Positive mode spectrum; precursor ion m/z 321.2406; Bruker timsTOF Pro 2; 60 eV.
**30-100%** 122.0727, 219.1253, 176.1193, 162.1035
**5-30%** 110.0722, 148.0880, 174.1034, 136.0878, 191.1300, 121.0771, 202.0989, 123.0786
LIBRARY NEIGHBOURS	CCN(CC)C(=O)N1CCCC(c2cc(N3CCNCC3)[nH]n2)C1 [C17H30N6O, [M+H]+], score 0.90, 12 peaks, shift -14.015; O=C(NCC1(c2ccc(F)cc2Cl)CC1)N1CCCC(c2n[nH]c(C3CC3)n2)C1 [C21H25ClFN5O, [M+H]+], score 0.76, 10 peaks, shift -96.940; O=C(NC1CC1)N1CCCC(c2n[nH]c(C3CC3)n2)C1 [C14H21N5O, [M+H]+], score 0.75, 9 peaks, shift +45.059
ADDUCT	[M+H]+
NEUTRAL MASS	320.2325
CANDIDATE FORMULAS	C18H31F3O (+1.9 ppm), C16H28N6O (+2.7 ppm), C21H30F2 (+5.5 ppm); 13 CHNOPSFCl formulas within 10 ppm
FORMULA	C16H28N6O
GROUPS	secondary amine; urea; piperidine; piperazine; pyrazole
SMILES	CCN(C)C(=O)N1CCCC(c2cc(N3CCNCC3)[nH]n2)C1
